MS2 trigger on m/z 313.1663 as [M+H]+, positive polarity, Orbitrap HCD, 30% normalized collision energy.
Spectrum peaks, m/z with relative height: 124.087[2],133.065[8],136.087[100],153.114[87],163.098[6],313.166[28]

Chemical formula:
C17H20N4O2
Predicted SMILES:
O=C(NCCc1nnc2n1CCC2)C1CCOc2ccccc21
